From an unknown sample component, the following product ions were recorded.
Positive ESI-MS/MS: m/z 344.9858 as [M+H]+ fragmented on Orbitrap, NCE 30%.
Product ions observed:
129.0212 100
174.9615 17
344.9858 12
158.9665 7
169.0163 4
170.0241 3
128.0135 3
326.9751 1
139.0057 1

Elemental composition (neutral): C13H10Cl2N2O3S
In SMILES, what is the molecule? O=C(CS(=O)(=O)c1ccc(Cl)cc1)Nc1ccc(Cl)cn1
